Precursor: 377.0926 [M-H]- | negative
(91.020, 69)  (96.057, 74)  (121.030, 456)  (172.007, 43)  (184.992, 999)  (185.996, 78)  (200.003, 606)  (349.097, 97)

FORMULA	C16H18N4O5S
RDBE	10
SMILES	Cn1nccc1N1CCCC(NS(=O)(=O)c2ccc3c(c2)OCO3)C1=O
INSTRUMENT	Bruker timsTOF Pro 2
COLLISION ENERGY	40 eV
CCS	185.7
